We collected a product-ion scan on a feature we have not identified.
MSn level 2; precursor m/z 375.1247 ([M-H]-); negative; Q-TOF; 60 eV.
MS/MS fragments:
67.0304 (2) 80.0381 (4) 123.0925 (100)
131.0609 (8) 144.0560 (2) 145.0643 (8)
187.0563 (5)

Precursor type [M-H]-; M(neutral) = 375.1247 + 1.0073 = 376.1320 Da.
Mass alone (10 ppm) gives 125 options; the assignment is C16H20N6O3S, error +0.6 ppm, RDBE 10.
So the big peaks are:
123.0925 C7H11N2-, loss of C9H8N4O3S
80.0381 C4H4N2-, loss of C12H15N4O3S
Substructures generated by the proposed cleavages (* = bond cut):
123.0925 *c1cn(CC(C)C)cn1
80.0381 *Cn1cnc(*)c1
We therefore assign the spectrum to Cc1c(NS(=O)(=O)c2cn(CC(C)C)cn2)cccc1-n1cn[nH]c1=O, a compound of formula C16H20N6O3S.
